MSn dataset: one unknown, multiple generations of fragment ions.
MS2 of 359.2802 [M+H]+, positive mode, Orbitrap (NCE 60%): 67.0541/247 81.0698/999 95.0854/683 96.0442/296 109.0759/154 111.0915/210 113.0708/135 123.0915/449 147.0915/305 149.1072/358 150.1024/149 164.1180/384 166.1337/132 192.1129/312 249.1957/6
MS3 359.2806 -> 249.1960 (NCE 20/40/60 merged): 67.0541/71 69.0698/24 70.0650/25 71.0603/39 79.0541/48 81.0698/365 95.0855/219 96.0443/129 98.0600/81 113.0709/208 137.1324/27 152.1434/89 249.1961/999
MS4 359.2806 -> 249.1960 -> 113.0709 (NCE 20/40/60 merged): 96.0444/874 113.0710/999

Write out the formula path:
C21H35N4O+ -(C6H10N2)-> C15H25N2O+ -(C10H16)-> C5H9N2O+
Provide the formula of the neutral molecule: C21H34N4O. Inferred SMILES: C1C(=O)N(C)C(c2c(C)nn(C)c2C)C1NC1CCC2(CCCC2)CC1.
